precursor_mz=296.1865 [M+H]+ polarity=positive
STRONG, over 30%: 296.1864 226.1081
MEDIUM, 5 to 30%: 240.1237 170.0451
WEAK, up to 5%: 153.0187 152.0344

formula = C16H25NO4
fragments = 240.1237 C12H18NO4+; 226.1081 C11H16NO4+; 170.0451 C7H8NO4+
neutral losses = C4H8 (butene) to 240.1237
groups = carboxylic acid; amide; furan
smiles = Cc1cc(C(=O)N(CC(C)C)CC(C)(C)C)oc1C(=O)O
instrument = Bruker timsTOF Pro 2
collision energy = 20 eV
ccs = 175.1
